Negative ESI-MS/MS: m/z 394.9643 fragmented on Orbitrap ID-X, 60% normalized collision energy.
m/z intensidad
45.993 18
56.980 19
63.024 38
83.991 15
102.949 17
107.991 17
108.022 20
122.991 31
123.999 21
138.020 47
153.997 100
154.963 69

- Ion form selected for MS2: [M-H]-
- What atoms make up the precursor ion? C14H7N2O8S2-
- Which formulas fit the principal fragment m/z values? 154.963 C6H3OS2-; 153.997 C6H4NO2S-; 138.020 C6H4NO3-
- Neutral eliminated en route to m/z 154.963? C8H4N2O7
- Which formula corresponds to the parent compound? C14H8N2O8S2
- Likely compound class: Benzenoids > Benzene and substituted derivatives > Benzoic acids and derivatives
- Report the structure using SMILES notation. O=C(O)c1cc(SSc2ccc([N+](=O)[O-])c(C(=O)O)c2)ccc1[N+](=O)[O-]
